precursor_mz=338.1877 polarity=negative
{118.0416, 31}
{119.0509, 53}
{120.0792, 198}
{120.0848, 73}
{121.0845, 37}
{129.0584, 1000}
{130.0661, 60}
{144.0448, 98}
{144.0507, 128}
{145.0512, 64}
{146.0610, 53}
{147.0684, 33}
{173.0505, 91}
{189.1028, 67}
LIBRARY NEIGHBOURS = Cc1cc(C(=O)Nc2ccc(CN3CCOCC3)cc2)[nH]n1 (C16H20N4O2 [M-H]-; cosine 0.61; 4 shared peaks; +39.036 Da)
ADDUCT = [M-H]-
CANDIDATE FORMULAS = C20H25N3O2 (+0.9 ppm), C17H26FN3O3 (-2.5 ppm), C15H25F4N3O (+4.7 ppm), C15H31FNO4P (-7.4 ppm), C13H30N3O5P (+7.9 ppm); 29 CHNOPSFCl formulas within 10 ppm
FORMULA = C20H25N3O2
RDBE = 10
SMILES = CCc1ccccc1NC(=O)CNC(=O)c1ccc(CN(C)C)cc1
INSTRUMENT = Bruker timsTOF Pro 2
COLLISION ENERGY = 60 eV
CCS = 194.2
